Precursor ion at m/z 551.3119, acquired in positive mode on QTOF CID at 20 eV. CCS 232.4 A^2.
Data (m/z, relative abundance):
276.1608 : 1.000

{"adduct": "[2M+H]+", "formula": "C16H21NO3"}
